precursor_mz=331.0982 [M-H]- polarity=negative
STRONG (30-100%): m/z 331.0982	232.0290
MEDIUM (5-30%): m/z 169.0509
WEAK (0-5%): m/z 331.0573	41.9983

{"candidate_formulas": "C13H26ClFO2S2 (+2.4 ppm), C10H19ClF2N4O4 (-2.4 ppm), C12H26FO3PS2 (+2.9 ppm), C11H14F2N6O4 (+3.1 ppm), C13H20N2O6S (+3.8 ppm); 38 CHNOPSFCl formulas within 5 ppm", "formula": "C13H20N2O6S", "precursor_ion": "C13H19N2O6S-", "fragments": "232.0290 C8H10NO5S-", "rdbe": "5", "smiles": "CCCCNC(=O)NS(=O)(=O)c1ccc(C(=O)OC(C)C)o1", "name": "isopropyl 5-({[(butylamino)carbonyl]amino}sulfonyl)-2-furoate", "instrument": "Orbitrap ID-X", "collision_energy": "NCE 20%"}
